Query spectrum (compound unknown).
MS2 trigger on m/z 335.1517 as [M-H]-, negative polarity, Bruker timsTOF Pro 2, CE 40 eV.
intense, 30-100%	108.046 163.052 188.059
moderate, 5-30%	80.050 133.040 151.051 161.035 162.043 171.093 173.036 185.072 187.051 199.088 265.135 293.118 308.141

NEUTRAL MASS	336.1586
PRECURSOR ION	C19H19N4O2-
FRAGMENTS	199.088 C12H11N2O-; 171.093 C11H11N2-; 108.046 C6H6NO-
FORMULA	C19H20N4O2
RDBE	12
GROUPS	amide, phenol, benzene ring, pyridine, pyrazole
SMILES	c1(-n2ncc(NC(=O)c3cc(C)nc(O)c3)c2C)cc(C)ccc1C
